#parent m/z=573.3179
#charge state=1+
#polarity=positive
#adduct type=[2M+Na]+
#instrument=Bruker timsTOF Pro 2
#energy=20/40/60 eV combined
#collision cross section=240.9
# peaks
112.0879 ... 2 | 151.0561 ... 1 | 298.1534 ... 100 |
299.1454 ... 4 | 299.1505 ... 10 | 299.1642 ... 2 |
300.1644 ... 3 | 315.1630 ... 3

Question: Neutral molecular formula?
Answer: C15H21N3O2
Question: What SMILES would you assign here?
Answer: CC(C)(C)C(=O)Nc1ccc(C(=O)N2CCCC2)cn1
